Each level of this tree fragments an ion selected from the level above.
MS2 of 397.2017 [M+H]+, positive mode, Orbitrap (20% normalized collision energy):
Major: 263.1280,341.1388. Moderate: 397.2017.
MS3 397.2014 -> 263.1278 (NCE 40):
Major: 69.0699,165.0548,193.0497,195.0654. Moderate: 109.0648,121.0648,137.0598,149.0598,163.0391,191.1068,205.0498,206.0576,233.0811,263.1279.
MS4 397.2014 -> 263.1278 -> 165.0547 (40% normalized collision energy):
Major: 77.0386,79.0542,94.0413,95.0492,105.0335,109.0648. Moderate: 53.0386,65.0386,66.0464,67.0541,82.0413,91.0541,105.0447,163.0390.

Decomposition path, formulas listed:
C24H29O5+ -(C9H10O)-> C15H19O4+ -(C6H10O)-> C9H9O3+
Molecular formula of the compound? C24H28O5
To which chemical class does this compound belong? Linear 1,3-diarylpropanoids / Chalcones and dihydrochalcones
What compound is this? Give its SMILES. COc1ccc(C=CC(=O)c2c(OC)cc(OC)c(CC=C(C)C)c2OC)cc1
